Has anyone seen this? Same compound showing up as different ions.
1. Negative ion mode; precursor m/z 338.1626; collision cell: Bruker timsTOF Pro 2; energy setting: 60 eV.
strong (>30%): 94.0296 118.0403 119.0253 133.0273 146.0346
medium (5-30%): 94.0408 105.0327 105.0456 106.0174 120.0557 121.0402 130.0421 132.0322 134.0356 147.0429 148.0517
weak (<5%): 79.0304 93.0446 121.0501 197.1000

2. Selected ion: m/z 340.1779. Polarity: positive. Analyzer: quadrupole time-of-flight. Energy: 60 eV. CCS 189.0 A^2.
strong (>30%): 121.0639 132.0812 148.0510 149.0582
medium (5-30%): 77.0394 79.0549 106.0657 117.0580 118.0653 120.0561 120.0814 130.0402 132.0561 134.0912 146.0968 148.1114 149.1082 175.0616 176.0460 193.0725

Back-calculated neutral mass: 339.1699 from 338.1626 as [M-H]-; 339.1706 from 340.1779 as [M+H]+.
Formula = C18H21N5O2
Fragments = from the [M-H]- precursor, 148.0517 C7H6N3O-; 146.0346 C7H4N3O-; 120.0557 C6H6N3-; 119.0253 C6H3N2O-; 118.0403 C6H4N3-
Smiles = Cn1cnc2[nH]c(=O)cc(C(=O)NCc3cnccc3C(C)(C)C)c21
Name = N-[(4-tert-butylpyridin-3-yl)methyl]-1-methyl-5-oxo-1H,4H,5H-imidazo[4,5-b]pyridine-7-carboxamide
